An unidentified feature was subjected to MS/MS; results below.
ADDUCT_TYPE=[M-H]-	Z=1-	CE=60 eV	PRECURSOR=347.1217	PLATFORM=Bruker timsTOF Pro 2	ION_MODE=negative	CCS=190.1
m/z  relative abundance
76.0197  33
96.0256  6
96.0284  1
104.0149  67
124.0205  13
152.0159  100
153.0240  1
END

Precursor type [M-H]-; M(neutral) = 347.1217 + 1.0073 = 348.1290 Da.
Against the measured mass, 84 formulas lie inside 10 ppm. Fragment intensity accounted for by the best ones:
C18H18F2N2O3 +1.2 ppm, 100%
C15H19F3N2O4 -2.1 ppm, 100%
C14H17FN8S +2.5 ppm, 100%
Coverage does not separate C18H18F2N2O3 from C15H19F3N2O4; the formula is C18H18F2N2O3 (+1.2 ppm, RDBE 10).
MS2 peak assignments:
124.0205 C6H3FNO-, loss of C12H14FNO2
96.0256 C5H3FN-, loss of C13H14FNO3
76.0197 C5H2N-, loss of C13H15F2NO3
We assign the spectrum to N-{3-fluoro-4-[(3-fluorophenyl)methoxy]phenyl}-2-(N-methylacetamido)acetamide, formula C18H18F2N2O3, SMILES CC(=O)N(C)CC(=O)Nc1ccc(OCc2cccc(F)c2)c(F)c1.
